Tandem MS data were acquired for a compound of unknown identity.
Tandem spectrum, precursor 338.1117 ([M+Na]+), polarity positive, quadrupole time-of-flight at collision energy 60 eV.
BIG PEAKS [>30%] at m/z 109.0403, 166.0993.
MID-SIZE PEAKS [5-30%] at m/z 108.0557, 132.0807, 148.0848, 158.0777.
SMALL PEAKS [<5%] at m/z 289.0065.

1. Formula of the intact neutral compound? C16H17N3O4
2. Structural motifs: amide; benzene ring
3. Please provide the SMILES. NC(=O)CCn1nc(-c2ccc3c(c2)OCCCO3)ccc1=O
